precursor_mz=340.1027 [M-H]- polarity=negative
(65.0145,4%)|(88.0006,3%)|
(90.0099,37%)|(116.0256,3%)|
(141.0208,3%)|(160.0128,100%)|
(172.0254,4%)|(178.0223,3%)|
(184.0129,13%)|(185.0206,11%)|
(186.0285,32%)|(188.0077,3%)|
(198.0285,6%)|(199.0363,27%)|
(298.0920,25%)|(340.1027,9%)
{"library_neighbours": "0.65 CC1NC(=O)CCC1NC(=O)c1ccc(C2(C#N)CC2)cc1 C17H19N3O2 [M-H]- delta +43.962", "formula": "C14H14F3N5O2", "fragments": "298.0920 C12H11F3N5O-; 198.0285 C8H3F3N3-; 186.0285 C7H3F3N3-; 184.0129 C7HF3N3-; 116.0256 C6H2N3-", "rdbe": "9", "smiles": "CC(=O)N1CCN(C(=O)c2cncc3[nH]c(C(F)(F)F)nc23)CC1", "instrument": "Orbitrap ID-X, MSn scans merged into one pseudo-MS2", "collision_energy": "NCE 20/40/60 merged"}
